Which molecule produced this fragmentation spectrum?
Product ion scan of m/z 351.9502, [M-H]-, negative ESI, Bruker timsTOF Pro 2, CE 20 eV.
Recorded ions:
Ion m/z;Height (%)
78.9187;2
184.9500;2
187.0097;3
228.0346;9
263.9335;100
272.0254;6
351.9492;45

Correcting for [M-H]-, the parent compound comes out at 351.9502 + 1.0073 = 352.9575 Da.
The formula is C10H12BrNO6S (+1.7 ppm, RDBE 5).
Main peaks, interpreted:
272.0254 C10H10NO6S-, loss of hydrogen bromide (BrH)
263.9335 C7H7BrNO3S-, loss of C3H4O3
228.0346 C9H10NO4S-, loss of CHBrO2
We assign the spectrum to (2S)-3-(2-bromo-4-methoxybenzenesulfonamido)-2-hydroxypropanoic acid, formula C10H12BrNO6S, SMILES COc1ccc(S(=O)(=O)NCC(O)C(=O)O)c(Br)c1.
